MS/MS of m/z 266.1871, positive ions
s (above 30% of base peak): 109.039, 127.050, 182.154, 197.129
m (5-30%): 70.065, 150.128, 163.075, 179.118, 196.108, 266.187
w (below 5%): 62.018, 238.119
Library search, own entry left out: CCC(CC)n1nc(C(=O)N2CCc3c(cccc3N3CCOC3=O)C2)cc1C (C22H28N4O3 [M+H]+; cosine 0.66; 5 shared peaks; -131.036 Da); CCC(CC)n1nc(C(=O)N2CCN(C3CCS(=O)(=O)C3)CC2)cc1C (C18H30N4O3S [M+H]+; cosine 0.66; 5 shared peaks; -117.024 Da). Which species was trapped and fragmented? [M+H]+. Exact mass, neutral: 265.1790. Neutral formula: C14H23N3O2. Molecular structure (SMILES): N1(C(=O)c2cc(C)n(C(CC)CC)n2)CC(C)(O)C1. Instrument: Orbitrap ID-X. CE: NCE 30.
